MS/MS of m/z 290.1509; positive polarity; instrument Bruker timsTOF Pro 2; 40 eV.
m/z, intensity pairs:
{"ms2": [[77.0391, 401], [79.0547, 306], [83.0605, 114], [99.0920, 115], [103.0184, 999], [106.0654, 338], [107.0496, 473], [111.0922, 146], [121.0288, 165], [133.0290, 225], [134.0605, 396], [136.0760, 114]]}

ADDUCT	[M+H]+
FORMULA	C15H19N3O3
GROUPS	amide, benzene ring
SMILES	n1c(CCCC)noc1COc1ccc(C(=O)NC)cc1
